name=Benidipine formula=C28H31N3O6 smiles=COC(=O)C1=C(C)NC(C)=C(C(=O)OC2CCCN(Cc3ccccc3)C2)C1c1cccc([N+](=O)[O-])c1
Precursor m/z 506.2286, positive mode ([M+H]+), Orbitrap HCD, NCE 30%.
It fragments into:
84.0808:2 C5H10N+
91.0544:12 C7H7+
174.1280:100 C12H16N+
192.1386:25 C12H18NO+
315.0980:27 C16H15N2O5+
